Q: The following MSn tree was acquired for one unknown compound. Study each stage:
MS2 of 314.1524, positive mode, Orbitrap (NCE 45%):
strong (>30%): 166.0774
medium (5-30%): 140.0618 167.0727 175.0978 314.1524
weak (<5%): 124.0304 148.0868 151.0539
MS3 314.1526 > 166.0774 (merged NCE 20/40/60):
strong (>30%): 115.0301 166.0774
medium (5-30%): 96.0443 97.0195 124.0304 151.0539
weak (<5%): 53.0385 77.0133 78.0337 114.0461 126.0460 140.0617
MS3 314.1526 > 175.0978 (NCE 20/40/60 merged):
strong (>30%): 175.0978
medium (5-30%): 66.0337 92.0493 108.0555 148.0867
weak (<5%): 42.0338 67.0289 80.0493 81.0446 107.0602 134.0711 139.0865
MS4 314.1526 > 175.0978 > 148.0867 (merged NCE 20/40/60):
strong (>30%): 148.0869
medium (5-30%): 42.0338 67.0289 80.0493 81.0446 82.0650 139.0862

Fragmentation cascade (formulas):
C15H17FN7+ -(C7H8N4)-> C8H9FN3+
C15H17FN7+ -(C6H6FN3)-> C9H11N4+ -(CHN)-> C8H10N3+
Q: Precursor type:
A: [M+H]+
Q: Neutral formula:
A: C15H16FN7
Q: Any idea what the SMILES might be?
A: Cc1cc(N2CCN(c3ncc(F)cn3)CC2)n2nccc2n1
